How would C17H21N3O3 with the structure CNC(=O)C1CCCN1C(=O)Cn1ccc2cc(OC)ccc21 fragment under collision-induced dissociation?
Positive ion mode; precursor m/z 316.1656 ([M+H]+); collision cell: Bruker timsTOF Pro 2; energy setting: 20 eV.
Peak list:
# strong
160.0766 [C10H10NO+]	257.1290 [C15H17N2O2+]
# medium
141.1030 [C7H13N2O+]	229.1340 [C14H17N2O+]	285.1237 [C16H17N2O3+]	316.1659 [C17H22N3O3+]
